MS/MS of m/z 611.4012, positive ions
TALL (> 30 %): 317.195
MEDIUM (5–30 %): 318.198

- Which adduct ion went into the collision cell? [2M+Na]+
- Monoisotopic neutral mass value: 294.2056
- What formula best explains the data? C15H26N4O2
- MS2 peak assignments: 317.195 C15H26N4NaO2+
- Which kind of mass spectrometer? Bruker timsTOF Pro 2
- CE: 40 eV
- CCS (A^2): 260.8
